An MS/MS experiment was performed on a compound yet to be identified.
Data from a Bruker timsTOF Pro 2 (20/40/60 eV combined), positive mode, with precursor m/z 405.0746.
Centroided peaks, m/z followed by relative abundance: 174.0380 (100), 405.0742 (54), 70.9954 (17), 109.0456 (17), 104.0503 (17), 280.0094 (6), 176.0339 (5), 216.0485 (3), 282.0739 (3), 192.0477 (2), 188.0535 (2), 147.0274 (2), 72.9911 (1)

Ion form [M+H]+; neutral M computed as 405.0746 - 1.0073 = 404.0673.
246 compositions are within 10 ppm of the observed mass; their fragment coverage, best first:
C12H14F5N4O4P +0.1 ppm, 100%
C11H10F6N6O4 +1.4 ppm, 100%
C15H14F2N2O9 +1.5 ppm, 100%
C19H17FN2O3S2 +2.1 ppm, 100%
NOTE: C19H17FN2O3S2 and C11H10F6N6O4 tie on coverage -> reporting C19H17FN2O3S2 (+2.1 ppm, RDBE 12)
Working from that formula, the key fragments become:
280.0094 C12H10NO3S2+, loss of C7H8FN
109.0456 C7H6F+, loss of C12H12N2O3S2; fluorobenzyl
The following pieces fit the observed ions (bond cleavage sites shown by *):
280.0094 *C(=O)CS(=O)(=O)Cc1csc(-c2ccccc2)n1
109.0456 *Cc1ccccc1F
Identified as O=C(CS(=O)(=O)Cc1csc(-c2ccccc2)n1)NCc1ccccc1F (molecular formula C19H17FN2O3S2).
